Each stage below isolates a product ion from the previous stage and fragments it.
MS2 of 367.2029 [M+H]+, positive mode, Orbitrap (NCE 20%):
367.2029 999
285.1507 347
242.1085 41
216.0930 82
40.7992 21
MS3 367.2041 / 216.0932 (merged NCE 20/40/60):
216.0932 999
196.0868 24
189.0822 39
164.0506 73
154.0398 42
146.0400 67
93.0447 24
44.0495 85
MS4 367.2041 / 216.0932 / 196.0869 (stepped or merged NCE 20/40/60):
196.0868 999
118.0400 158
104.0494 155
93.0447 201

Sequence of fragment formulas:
C20H24FN6+, minus C8H13N3 gives C12H11FN3+, minus FH gives C12H10N3+
FORMULA: C20H23FN6
SMILES: C1CN(c2ncnc(-c3ccccc3)c2F)CCN1CCn1cc(C)cn1
NAME: 5-fluoro-4-{4-[2-(4-methyl-1H-pyrazol-1-yl)ethyl]piperazin-1-yl}-6-phenylpyrimidine
